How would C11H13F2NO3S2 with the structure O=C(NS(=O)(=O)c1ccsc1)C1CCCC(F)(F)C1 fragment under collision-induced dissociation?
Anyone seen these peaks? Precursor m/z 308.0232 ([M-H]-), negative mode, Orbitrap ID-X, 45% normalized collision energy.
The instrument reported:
41.9981 24
82.9955 6
98.9905 4
146.9573 15
161.9682 100
215.9791 3
288.0162 78
308.0225 28
